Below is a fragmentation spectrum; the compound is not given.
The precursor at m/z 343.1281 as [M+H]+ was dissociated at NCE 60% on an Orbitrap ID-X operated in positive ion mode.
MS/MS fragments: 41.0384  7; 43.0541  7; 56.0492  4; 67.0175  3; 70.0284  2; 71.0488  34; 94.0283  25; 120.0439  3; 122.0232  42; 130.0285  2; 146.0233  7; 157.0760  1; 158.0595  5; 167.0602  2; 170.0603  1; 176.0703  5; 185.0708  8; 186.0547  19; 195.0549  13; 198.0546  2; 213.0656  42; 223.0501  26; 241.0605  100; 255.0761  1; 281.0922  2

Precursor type [M+H]+; M(neutral) = 343.1281 - 1.0073 = 342.1208 Da.
The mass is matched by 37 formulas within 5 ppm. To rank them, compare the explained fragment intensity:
C18H18N2O5 -2.2 ppm, 100%
C11H15FN8O4 +2.3 ppm, 100%
C11H18N8O3S -4.2 ppm, 100%
C9H20FN6O5P -2.5 ppm, 85%
Result: C18H18N2O5 (-2.2 ppm, RDBE 11). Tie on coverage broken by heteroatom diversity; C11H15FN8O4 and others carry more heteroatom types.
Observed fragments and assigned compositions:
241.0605 C13H9N2O3+, loss of C5H10O2
223.0501 C13H7N2O2+, loss of C5H12O3
213.0656 C12H9N2O2+, loss of C6H10O3
122.0232 C6H4NO2+, loss of C12H15NO3
71.0488 C4H7O+, loss of C14H12N2O4
Parts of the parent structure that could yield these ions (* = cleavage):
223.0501 *C(=O)c1ccccc1NC(=O)c1ccnc(*)c1
213.0656 *Oc1cc(C(=O)Nc2ccccc2*)ccn1
122.0232 *Oc1cc(C(*)=O)ccn1
71.0488 *C1CCOC1
It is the C18H18N2O5 compound drawn as COC(=O)c1ccccc1NC(=O)c1ccnc(OC2CCOC2)c1.
